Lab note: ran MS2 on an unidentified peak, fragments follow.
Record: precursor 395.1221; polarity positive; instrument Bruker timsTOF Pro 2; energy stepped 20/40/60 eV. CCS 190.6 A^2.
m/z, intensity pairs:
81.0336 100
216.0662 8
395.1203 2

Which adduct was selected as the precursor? [M+H]+. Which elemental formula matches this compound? C19H17F3N2O4. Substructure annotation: amide; imide; benzene ring; furan; trifluoromethyl. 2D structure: c1(CN2C(=O)CCC2=O)ccc(C(=O)N(Cc2ccco2)CC(F)(F)F)cc1.
